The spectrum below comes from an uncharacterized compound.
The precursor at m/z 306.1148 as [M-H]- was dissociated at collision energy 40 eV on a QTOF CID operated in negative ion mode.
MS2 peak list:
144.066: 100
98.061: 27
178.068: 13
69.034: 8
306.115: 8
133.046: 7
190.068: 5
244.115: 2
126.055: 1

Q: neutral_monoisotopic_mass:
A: 307.1220
Q: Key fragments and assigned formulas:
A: 190.068 C11H9FNO-; 178.068 C10H9FNO-; 144.066 C6H10NO3-; 133.046 C9H6F-; 98.061 C5H8NO-; 69.034 C4H5O-
Q: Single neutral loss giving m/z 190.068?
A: C5H8O3
Q: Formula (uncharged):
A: C16H18FNO4
Q: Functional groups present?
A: carboxylic acid; amide; alcohol; benzene ring; piperidine; aryl fluoride
Q: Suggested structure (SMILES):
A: O=C(C1CCc2cc(F)ccc21)N1CCC(O)(C(=O)O)CC1
